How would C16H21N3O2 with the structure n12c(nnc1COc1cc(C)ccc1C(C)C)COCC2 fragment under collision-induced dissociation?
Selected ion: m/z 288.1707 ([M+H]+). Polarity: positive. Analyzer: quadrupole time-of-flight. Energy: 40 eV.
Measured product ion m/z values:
#1 [139.0747,1.000]
#2 [96.0564,0.209] [C4H6N3+]
#3 [138.0669,0.197] [C6H8N3O+]
#4 [110.0607,0.190]
#5 [111.0797,0.090]
#6 [246.1243,0.048] [C13H16N3O2+]
#7 [121.0656,0.029] [C8H9O+]
#8 [95.0484,0.027]
#9 [110.0722,0.026] [C5H8N3+]
#10 [126.0673,0.022] [C5H8N3O+]
CCS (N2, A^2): 175.4
